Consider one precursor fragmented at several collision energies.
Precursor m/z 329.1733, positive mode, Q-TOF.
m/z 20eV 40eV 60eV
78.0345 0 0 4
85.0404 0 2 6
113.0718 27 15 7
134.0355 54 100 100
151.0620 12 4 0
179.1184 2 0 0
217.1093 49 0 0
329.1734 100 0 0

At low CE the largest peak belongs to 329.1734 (C16H21N6O2+); by high CE, 134.0355 (C6H4N3O+) is largest.
- By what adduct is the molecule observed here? [M+H]+
- Assign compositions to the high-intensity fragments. 217.1093 C11H13N4O+; 151.0620 C6H7N4O+; 134.0355 C6H4N3O+; 113.0718 C5H9N2O+
- Chemical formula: C16H20N6O2
- Can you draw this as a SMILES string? CCn1cc(OC2CCCC2NC(=O)c2cnn(C)c2C#N)cn1
